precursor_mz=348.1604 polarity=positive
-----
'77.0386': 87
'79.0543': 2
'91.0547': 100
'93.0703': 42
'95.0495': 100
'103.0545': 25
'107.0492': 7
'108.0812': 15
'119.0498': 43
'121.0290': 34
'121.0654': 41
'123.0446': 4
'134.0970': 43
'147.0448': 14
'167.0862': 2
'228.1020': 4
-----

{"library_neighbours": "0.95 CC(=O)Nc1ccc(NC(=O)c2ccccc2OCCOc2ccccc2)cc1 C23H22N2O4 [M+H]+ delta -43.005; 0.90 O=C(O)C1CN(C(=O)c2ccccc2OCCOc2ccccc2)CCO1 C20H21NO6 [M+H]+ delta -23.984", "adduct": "[M+H]+", "candidate_formulas": "C22H21NO3 (+2.8 ppm), C13H27ClFNO6 (+5.8 ppm), C12H27FNO7P (+6.4 ppm); 56 CHNOPSFCl formulas within 10 ppm", "formula": "C22H21NO3", "fragments": "121.0654 C8H9O+; 121.0290 C7H5O2+; 119.0498 C8H7O+; 103.0545 C8H7+; 95.0495 C6H7O+; 93.0703 C7H9+; 91.0547 C7H7+; 77.0386 C6H5+", "smiles": "Cc1ccccc1NC(=O)c1ccccc1OCCOc1ccccc1", "name": "N-(2-methylphenyl)-2-(2-phenoxyethoxy)benzamide", "instrument": "Bruker timsTOF Pro 2", "collision_energy": "40 eV", "ccs": "177.2"}
